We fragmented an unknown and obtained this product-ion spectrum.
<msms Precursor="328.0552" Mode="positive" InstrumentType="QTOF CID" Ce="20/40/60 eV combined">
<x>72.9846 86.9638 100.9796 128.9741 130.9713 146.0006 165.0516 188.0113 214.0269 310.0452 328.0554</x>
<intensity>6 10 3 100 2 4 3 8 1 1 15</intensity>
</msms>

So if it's [M+H]+, the molecule itself is 328.0552 - 1.0073 = 327.0479 Da.
Within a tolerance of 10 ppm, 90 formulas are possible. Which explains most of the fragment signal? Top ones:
C9H18N3O4PS2 +0.9 ppm, 100%
C11H13F3NO5P -1.3 ppm, 100%
C15H12ClF2NO3 +1.7 ppm, 100%
Although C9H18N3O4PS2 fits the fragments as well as C15H12ClF2NO3 does, the formula is C15H12ClF2NO3 (+1.7 ppm, RDBE 9).
Identify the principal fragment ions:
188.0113 C7H7ClNO3+, loss of C8H6F2
165.0516 C10H7F2+, loss of C5H6ClNO3
146.0006 C5H5ClNO2+, loss of C10H8F2O
128.9741 C5H2ClO2+, loss of C10H11F2NO
72.9846 C3H2Cl+, loss of C12H11F2NO3
Annotated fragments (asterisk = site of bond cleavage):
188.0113 *C(O)CN(*)C(=O)c1ccoc1Cl
146.0006 *N(*)C(=O)c1ccoc1Cl
128.9741 *C(=O)c1ccoc1Cl
Output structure O=C(c1ccoc1Cl)N1CC(O)CC1c1ccc(F)c(F)c1, formula C15H12ClF2NO3.
